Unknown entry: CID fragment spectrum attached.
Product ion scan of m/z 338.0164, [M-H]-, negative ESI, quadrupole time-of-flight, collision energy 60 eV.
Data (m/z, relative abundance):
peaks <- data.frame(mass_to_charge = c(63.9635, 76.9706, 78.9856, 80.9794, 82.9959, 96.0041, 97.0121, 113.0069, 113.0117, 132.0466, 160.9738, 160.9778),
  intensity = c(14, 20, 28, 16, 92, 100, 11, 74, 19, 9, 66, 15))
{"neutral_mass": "339.0235", "precursor_ion": "C14H12NO5S2-", "fragments": "160.9738 C5H5O2S2-; 113.0069 C5H5OS-; 82.9959 C4H3S-", "formula": "C14H13NO5S2", "rdbe": "9", "groups": "carboxylic acid; amide; benzene ring; thiophene", "smiles": "CS(=O)(=O)c1ccsc1C(=O)NCc1cccc(C(=O)O)c1"}
